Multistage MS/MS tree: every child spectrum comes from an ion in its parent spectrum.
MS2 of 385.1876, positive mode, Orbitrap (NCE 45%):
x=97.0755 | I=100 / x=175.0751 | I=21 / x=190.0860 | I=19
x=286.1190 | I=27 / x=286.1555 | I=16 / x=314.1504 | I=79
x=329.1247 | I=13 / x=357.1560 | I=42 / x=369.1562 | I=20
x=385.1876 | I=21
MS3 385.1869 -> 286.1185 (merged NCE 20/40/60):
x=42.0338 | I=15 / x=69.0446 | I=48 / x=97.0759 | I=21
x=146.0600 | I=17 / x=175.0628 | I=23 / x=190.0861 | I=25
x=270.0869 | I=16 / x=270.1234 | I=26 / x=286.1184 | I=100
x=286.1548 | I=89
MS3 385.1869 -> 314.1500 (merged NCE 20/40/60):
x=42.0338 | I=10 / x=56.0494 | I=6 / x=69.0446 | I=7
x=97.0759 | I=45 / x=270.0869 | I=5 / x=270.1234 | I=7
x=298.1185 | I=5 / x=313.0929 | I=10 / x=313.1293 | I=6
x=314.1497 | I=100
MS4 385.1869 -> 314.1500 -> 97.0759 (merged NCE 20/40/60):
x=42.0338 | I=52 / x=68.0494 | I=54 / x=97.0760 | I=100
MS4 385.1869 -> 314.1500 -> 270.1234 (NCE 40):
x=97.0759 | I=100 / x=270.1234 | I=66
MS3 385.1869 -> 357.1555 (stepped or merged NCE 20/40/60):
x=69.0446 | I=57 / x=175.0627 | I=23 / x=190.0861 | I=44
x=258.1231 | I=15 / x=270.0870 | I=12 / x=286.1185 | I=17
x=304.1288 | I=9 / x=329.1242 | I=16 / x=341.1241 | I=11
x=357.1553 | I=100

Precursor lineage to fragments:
C20H25N4O4+ -(C2H4)-> C18H21N4O4+
1. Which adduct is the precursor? [M+H]+
2. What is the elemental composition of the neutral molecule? C20H24N4O4
3. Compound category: Imidazopyrimidines / Purines and purine derivatives
4. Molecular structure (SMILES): CCn1c(=O)c2c(nc(C=Cc3ccc(OC)c(OC)c3)n2C)n(CC)c1=O
5. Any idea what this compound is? Istradefylline
